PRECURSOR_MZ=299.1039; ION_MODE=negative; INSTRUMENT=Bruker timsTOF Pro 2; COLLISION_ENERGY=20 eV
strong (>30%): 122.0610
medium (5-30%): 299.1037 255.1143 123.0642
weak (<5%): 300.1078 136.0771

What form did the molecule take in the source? [M-H]-. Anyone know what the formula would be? C16H16N2O4. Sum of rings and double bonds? 10. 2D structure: O=C(O)CN(C(=O)c1noc2c1CCCC2)c1ccccc1.
